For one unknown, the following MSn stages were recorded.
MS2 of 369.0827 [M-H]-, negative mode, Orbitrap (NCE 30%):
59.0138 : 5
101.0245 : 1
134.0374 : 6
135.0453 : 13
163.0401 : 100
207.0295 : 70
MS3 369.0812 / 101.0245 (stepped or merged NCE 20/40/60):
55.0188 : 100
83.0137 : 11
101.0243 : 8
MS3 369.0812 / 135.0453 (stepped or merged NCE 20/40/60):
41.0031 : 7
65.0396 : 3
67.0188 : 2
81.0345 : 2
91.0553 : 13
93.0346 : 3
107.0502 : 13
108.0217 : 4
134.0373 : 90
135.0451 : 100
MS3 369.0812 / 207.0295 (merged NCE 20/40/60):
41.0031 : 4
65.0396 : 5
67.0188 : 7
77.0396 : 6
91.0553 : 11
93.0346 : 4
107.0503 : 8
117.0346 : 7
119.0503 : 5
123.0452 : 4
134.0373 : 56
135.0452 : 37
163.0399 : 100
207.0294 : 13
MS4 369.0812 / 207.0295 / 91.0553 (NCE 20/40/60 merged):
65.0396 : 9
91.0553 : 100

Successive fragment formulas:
C16H17O10-, minus C12H12O7 gives C4H5O3-
C16H17O10-, minus C8H10O8 gives C8H7O2-
C16H17O10-, minus C6H10O5 gives C10H7O5-
{"formula": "C16H18O10", "class": "Carbohydrates and carbohydrate conjugates", "smiles": "O=C(O)C=Cc1cc2c(cc1OC1OC(CO)C(O)C(O)C1O)OCO2", "name": "Thyrsifloside"}
